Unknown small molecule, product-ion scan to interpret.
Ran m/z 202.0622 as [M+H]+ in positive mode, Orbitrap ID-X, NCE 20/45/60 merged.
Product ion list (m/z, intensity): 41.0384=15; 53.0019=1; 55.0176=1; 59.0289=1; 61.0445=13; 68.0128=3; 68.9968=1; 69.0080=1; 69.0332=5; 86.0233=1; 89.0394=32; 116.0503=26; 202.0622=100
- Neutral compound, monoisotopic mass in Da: 201.0550
- Parent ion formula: C7H9FN3O3+
- What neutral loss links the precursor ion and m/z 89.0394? C3H3N3O2
- Assigned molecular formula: C7H8FN3O3
- Connectivity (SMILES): O=C(O)c1cn(C2COCC2F)nn1
